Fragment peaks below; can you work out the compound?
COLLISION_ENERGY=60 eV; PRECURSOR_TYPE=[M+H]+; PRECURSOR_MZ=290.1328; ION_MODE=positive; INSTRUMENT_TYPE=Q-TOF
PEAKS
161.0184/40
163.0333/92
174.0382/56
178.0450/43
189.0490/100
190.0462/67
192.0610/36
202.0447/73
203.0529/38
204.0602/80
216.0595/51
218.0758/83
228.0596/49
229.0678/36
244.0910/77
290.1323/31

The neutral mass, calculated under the [M+H]+ assumption, is 290.1328 - 1.0073 = 289.1255 Da.
A 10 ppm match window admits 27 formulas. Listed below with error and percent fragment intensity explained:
C9H18F3N3O4 +2.0 ppm, 85%
C15H19N3OS +2.2 ppm, 100%
C8H16FN9S +7.5 ppm, 88%
m/z 190.0462 -> C9H8N3S+ (from C15H19N3OS); no match within C8H16FN9S.
Fragment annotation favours C15H19N3OS, with a +2.2 ppm error and RDBE of 8.
Product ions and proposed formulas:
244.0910 C13H14N3S+, loss of C2H6O
218.0758 C11H12N3S+, loss of C4H8O
204.0602 C10H10N3S+, loss of C5H10O
189.0490 C10H9N2S+, loss of C5H11NO
163.0333 C8H7N2S+, loss of C7H13NO
Cleavage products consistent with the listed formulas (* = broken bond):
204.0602 *N(*)c1ncnc2sc3c(c12)CCCC3
189.0490 *c1ncnc2sc3c(c12)CCCC3
Answer: 1-{8-thia-4,6-diazatricyclo[7.4.0.0,2,7]trideca-1(9),2,4,6-tetraen-3-yl}piperidin-3-ol; C15H19N3OS; C1CCc2sc3ncnc(N4CCCC(O)C4)c3c2C1
